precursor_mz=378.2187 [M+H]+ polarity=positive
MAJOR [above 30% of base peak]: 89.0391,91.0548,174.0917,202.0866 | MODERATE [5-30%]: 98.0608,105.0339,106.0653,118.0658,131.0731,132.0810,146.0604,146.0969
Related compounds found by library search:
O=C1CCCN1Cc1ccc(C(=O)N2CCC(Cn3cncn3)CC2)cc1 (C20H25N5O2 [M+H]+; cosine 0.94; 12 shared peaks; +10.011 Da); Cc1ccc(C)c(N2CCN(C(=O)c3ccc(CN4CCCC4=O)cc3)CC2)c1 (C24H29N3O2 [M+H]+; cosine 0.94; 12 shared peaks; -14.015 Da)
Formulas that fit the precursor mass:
C12H30ClF2N7O2 (-0.9 ppm), C22H32ClNO2 (-1.9 ppm), C15H31F4N3OS (-2.6 ppm), C23H27N3O2 (+2.9 ppm), C13H31N9S2 (-7.8 ppm); 42 CHNOPSFCl formulas within 10 ppm
Molecular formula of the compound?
C23H27N3O2
What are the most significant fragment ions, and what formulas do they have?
202.0866 C12H12NO2+; 174.0917 C11H12NO+; 89.0391 C7H5+
Top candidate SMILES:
Cc1ccccc1N1CCN(C(=O)c2ccc(CN3CCCC3=O)cc2)CC1
MS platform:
Bruker timsTOF Pro 2
Energy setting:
60 eV
Collision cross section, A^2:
204.8
